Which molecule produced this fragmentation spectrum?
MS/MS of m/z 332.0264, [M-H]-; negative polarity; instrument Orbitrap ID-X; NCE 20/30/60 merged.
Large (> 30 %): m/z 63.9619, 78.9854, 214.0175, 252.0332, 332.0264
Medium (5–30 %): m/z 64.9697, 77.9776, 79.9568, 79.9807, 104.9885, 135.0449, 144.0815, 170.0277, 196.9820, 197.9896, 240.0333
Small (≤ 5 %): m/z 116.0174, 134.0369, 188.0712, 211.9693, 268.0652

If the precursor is [M-H]-, then M = 332.0264 + 1.0073 = 333.0337 Da.
With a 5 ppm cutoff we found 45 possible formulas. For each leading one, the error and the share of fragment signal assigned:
C14H12N3O3PS -0.1 ppm, 74%
C15H12ClN3O2S -0.6 ppm, 74%
C12H15NO6S2 -1.2 ppm, 74%
C10H9F2N5O4S -2.0 ppm, 73%
C11H13FN3O4PS -3.5 ppm, 75%
Fragment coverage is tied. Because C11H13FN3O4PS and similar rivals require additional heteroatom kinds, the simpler C12H15NO6S2 is chosen (-1.2 ppm; RDBE 6).
Interpretation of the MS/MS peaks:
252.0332 C11H10NO4S-, loss of CH4O2S
214.0175 C8H8NO4S-, loss of C4H6O2S
170.0277 C7H8NO2S-, loss of C5H6O4S
78.9854 CH3O2S-, loss of C11H11NO4S
63.9619 O2S-, loss of C12H14NO4S
Likely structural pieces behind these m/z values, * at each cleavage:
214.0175 *NS(=O)(=O)Cc1ccc(C(=O)O)cc1
170.0277 *NS(=O)(=O)Cc1ccc(*)cc1
Output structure O=C(O)c1ccc(CS(=O)(=O)NC2CCS(=O)(=O)C2)cc1, formula C12H15NO6S2.
Closely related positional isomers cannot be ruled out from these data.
